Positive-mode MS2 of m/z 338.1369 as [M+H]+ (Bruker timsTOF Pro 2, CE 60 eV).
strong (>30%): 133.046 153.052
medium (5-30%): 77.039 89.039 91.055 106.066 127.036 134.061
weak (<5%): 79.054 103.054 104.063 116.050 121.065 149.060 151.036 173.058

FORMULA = C18H18F3NO2
SMILES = COCc1cccc(C(=O)NC(C)c2ccc(C(F)(F)F)cc2)c1
